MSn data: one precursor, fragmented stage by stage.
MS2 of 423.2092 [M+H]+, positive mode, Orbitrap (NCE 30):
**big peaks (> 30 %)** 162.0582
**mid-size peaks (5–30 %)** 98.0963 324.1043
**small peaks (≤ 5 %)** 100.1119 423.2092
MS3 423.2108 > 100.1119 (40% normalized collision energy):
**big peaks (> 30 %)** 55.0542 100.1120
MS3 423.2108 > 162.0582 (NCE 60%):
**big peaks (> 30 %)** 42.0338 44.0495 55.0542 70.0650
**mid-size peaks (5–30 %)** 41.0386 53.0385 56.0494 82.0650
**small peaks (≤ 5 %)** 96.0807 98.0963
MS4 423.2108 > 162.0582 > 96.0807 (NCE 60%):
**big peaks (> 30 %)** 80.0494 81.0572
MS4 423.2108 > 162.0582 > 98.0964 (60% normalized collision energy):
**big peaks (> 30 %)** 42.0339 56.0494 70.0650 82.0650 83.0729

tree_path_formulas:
C17H35N4O4S2+ -(C11H21N3O4S2)-> C6H14N+
C17H35N4O4S2+ -(C11H23N3O2S)-> C6H12NO2S+ -(H2O2S)-> C6H10N+
C17H35N4O4S2+ -(C11H23N3O2S)-> C6H12NO2S+ -(O2S)-> C6H12N+
Predicted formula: C17H34N4O4S2. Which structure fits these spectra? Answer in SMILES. C1CN(S(=O)(=O)N2CCCCCC2)CCN(S(=O)(=O)N2CCCCCC2)C1.
